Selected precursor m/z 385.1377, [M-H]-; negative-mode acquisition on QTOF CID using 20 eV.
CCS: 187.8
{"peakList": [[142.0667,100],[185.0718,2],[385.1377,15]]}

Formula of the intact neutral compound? C21H20F2N2O3. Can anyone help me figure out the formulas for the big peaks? 142.0667 C10H8N-. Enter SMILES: c1ccc2ccccc2c1NC(=O)NCCc1ccc(OC(F)F)c(OC)c1. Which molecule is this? 3-{2-[4-(difluoromethoxy)-3-methoxyphenyl]ethyl}-1-(naphthalen-1-yl)urea.
